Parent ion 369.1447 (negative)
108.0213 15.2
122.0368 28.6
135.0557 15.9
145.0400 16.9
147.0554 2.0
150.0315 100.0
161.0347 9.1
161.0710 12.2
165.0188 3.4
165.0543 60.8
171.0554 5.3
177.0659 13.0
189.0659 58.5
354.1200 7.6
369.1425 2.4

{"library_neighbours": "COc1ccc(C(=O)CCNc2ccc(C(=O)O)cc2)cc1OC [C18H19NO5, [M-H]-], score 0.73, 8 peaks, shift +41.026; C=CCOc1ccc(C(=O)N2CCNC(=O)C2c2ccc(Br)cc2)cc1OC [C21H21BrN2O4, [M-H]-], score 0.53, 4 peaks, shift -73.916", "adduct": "[M-H]-", "formula": "C20H22N2O5", "precursor_ion": "C20H21N2O5-", "fragments": "189.0659 C10H9N2O2-; 165.0543 C9H9O3-; 150.0315 C8H6O3-; 145.0400 C8H5N2O-; 122.0368 C7H6O2-", "groups": "lactam; ketone; methoxy; aniline nitrogen; benzene ring", "smiles": "COc1ccc(C(=O)CCNc2ccc3c(c2)OC(C)C(=O)N3)cc1OC", "instrument": "Orbitrap ID-X, MSn scans merged into one pseudo-MS2", "collision_energy": "stepped or merged NCE 20/30/40/60"}
